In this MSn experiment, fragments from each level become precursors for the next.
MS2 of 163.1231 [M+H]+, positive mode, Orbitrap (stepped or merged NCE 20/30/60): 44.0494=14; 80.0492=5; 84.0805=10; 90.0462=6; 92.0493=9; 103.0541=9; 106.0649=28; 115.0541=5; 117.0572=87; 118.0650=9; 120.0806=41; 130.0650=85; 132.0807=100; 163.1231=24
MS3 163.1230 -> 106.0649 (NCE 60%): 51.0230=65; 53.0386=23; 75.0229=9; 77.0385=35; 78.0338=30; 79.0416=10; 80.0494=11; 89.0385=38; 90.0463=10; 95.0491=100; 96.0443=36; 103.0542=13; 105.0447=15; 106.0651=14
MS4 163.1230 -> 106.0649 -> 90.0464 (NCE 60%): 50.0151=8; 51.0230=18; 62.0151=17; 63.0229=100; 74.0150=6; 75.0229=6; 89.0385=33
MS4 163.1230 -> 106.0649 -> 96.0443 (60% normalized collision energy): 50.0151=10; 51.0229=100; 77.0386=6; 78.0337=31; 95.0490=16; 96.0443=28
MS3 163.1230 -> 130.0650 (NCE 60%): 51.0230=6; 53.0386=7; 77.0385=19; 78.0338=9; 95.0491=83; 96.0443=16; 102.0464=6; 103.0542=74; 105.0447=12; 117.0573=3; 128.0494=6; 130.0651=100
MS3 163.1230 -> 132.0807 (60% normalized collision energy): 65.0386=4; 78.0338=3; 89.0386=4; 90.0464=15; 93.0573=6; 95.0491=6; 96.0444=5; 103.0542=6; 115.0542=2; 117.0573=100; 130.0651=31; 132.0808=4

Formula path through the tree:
C10H15N2+ -(C3H7N)-> C7H8N+ -(H2N)-> C7H6+
C10H15N2+ -(CH7N)-> C9H8N+
C10H15N2+ -(CH5N)-> C9H10N+
Formula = C10H14N2
Np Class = Alkaloids > Nicotinic acid alkaloids
Name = Metanicotine
Smiles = CNCCC=Cc1cccnc1
